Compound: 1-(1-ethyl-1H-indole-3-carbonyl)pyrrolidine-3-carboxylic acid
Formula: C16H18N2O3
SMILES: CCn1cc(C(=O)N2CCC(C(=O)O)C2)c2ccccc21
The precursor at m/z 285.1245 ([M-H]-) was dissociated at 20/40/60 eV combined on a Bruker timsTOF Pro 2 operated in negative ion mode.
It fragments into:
116.0510 19
129.0577 2
144.0819 32
187.0873 42
213.1026 5
241.1347 53
285.1248 100
